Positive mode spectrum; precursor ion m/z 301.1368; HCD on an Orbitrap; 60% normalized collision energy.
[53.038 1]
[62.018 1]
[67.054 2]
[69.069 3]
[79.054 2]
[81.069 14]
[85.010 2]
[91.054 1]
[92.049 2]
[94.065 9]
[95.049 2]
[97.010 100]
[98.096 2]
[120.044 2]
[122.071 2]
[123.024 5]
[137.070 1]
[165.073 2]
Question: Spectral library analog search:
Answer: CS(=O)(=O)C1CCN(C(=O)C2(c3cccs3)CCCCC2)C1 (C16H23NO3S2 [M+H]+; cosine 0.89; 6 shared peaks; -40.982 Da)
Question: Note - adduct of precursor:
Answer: [M+H]+
Question: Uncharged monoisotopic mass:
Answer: 300.1296
Question: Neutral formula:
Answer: C17H20N2OS
Question: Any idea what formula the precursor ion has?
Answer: C17H21N2OS+
Question: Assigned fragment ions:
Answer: 97.010 C5H5S+, 94.065 C6H8N+, 81.069 C6H9+
Question: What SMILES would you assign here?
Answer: s1cccc1C1(CNC(=O)Nc2ccccc2)CCCC1
